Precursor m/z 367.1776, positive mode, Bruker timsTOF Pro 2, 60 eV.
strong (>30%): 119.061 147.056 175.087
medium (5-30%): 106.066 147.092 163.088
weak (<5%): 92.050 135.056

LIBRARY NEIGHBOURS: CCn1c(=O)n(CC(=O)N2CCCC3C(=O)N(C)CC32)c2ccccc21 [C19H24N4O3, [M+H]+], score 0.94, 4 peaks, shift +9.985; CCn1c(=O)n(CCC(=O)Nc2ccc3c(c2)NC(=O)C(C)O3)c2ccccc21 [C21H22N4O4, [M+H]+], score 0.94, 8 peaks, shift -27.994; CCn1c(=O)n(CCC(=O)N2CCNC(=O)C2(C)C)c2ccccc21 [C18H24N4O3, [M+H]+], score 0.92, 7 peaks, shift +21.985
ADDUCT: [M+H]+
NEUTRAL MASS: 366.1692
CANDIDATE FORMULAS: C14H28Cl2N6O (+0.4 ppm), C15H25F3N4OS (+0.6 ppm), C20H22N4O3 (+3.1 ppm), C12H23F5N4O3 (+3.5 ppm); 62 CHNOPSFCl formulas within 10 ppm
FORMULA: C20H22N4O3
PRECURSOR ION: C20H23N4O3+
GROUPS: amide, benzene ring, imidazole
SMILES: CCn1c(=O)n(CCC(=O)NC(C(N)=O)c2ccccc2)c2ccccc21
NAME: N-[carbamoyl(phenyl)methyl]-3-(3-ethyl-2-oxo-2,3-dihydro-1H-1,3-benzodiazol-1-yl)propanamide
